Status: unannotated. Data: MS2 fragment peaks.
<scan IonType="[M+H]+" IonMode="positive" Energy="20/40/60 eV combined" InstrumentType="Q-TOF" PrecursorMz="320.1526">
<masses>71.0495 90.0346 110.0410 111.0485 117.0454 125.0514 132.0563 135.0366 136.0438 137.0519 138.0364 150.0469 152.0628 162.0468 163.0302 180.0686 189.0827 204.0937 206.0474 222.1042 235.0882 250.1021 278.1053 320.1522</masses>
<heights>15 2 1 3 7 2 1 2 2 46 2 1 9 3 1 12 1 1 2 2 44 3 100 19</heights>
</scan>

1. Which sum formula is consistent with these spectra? C15H18FN5O2
2. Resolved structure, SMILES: CC(C)n1nnnc1-c1ccc(NC(=O)C2CCCO2)cc1F
